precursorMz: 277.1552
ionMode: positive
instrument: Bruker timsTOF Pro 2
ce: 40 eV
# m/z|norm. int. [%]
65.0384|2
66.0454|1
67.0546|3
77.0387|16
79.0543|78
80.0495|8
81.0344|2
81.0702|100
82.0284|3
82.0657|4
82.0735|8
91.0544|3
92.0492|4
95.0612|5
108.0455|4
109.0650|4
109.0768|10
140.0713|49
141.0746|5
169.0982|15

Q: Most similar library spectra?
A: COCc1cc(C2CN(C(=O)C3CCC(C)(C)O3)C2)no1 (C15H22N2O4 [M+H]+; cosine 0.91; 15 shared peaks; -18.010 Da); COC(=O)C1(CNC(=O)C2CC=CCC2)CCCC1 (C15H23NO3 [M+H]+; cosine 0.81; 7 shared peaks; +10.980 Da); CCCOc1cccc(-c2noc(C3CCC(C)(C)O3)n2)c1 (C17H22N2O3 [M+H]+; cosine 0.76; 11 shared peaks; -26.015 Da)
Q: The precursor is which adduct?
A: [M+H]+
Q: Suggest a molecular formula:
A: C15H20N2O3
Q: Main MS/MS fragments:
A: 140.0713 C7H10NO2+, 81.0702 C6H9+, 79.0543 C6H7+
Q: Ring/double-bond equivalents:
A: 7
Q: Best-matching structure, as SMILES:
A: COCc1cc(C2CN(C(=O)C3CC3C3CC3)C2)no1
